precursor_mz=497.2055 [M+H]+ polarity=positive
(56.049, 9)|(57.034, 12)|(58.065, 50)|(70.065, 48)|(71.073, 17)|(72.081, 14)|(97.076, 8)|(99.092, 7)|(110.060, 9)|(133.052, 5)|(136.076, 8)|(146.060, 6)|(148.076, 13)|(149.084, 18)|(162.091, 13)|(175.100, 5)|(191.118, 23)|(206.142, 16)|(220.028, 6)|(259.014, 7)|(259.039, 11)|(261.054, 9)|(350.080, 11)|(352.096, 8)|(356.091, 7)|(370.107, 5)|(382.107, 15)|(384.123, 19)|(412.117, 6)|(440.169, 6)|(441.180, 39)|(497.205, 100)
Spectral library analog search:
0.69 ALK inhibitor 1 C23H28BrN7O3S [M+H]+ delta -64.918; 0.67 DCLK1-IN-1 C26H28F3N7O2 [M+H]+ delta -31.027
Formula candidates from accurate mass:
C25H29ClN6O3 (-1.5 ppm), C26H32N4O2S2 (+3.1 ppm), C30H28N2O5 (-3.2 ppm), C16H38Cl2N6O5S (-3.9 ppm); 166 CHNOPSFCl formulas within 5 ppm
What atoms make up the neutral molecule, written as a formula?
C25H29ClN6O3
What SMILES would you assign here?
CCC(=O)Nc1cccc(Oc2nc(Nc3ccc(N4CCN(C)CC4)cc3OC)ncc2Cl)c1
MS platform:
Orbitrap ID-X, MSn scans merged into one pseudo-MS2
Energy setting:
stepped or merged NCE 20/40/45/60
